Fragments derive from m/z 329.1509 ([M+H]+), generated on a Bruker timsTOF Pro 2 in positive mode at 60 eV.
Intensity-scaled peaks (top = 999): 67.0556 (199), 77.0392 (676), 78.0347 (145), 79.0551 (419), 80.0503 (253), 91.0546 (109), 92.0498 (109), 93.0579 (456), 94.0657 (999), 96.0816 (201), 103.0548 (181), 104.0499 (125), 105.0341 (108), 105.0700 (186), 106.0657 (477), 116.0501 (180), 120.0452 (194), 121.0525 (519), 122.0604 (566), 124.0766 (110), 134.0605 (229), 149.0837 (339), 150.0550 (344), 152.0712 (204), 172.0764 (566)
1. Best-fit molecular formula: C18H20N2O4
2. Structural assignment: O=C(Nc1ccc2c(c1)CCCO2)c1coc(C2CCOCC2)n1
